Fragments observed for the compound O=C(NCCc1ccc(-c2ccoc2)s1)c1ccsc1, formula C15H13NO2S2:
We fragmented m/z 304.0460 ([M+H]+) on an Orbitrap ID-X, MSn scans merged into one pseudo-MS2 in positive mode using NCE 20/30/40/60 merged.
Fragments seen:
# High (30-100%)
110.990, 177.037
# Mid (5-30%)
115.054, 82.995, 134.018, 128.016, 304.046, 149.042, 116.062
# Low (0-5%)
97.011, 85.010, 73.011, 89.038, 105.070, 65.038, 44.013, 147.026, 144.057
